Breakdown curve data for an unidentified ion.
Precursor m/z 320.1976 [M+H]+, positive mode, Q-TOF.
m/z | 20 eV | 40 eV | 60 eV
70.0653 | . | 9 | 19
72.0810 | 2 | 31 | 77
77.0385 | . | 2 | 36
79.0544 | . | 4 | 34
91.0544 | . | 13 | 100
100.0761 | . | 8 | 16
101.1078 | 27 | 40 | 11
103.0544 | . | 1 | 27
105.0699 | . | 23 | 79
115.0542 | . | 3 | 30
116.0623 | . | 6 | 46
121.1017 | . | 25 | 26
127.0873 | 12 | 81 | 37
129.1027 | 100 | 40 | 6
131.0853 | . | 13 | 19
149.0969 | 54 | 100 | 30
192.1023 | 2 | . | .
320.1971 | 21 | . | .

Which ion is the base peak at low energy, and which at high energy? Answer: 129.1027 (C6H13N2O+) and 91.0544 (C7H7+), respectively.
Top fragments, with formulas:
149.0969 C10H13O+; 131.0853 C10H11+; 129.1027 C6H13N2O+; 127.0873 C6H11N2O+; 121.1017 C9H13+; 116.0623 C9H8+; 115.0542 C9H7+; 105.0699 C8H9+
What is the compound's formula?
C17H25N3O3
Can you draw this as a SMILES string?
Cc1cc(CCNC(=O)N2CC(=O)N(C)C(C)C2)cc(C)c1O
